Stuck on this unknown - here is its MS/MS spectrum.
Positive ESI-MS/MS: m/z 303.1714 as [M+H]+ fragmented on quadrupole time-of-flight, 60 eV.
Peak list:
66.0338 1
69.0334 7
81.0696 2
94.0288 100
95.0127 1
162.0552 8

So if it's [M+H]+, the molecule itself is 303.1714 - 1.0073 = 302.1641 Da.
23 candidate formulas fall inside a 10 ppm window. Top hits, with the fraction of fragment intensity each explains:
C14H23FN2O4 -0.2 ppm, 94%
C10H22N8OS +1.3 ppm, 100%
C17H22N2O3 +3.6 ppm, 100%
C12H23ClN6O +6.4 ppm, 100%
C11H23N6O2P +7.0 ppm, 94%
Rather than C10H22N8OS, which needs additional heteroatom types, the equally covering C17H22N2O3 is selected (+3.6 ppm, RDBE 8).
My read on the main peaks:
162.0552 C9H8NO2+, loss of C8H15NO
94.0288 C5H4NO+, loss of C12H19NO2
69.0334 C4H5O+, loss of C13H18N2O2
Candidate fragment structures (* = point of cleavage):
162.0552 *Cc1nc(-c2ccco2)oc1C
94.0288 *Cc1nc(*)oc1C
69.0334 *c1ccco1
Assigned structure Cc1oc(-c2ccco2)nc1CN1CCOC2(CCCC2)C1; molecular formula C17H22N2O3.
